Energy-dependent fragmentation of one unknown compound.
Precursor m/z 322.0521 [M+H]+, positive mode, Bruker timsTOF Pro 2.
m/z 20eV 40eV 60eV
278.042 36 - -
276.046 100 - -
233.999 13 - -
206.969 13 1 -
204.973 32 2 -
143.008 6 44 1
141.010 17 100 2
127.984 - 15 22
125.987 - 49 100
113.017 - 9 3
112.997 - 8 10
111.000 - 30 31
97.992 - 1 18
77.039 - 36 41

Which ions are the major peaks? 276.046 C11H15ClNO3S+; 233.999 C8H9ClNO3S+; 204.973 C7H6ClO3S+; 141.010 C7H6ClO+; 111.000 C6H4Cl+; 77.039 C6H5+. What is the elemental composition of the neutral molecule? C12H16ClNO5S. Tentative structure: CCCN(CC(=O)O)S(=O)(=O)c1cc(OC)ccc1Cl. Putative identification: 2-(N-propyl-2-chloro-5-methoxybenzenesulfonamido)acetic acid.
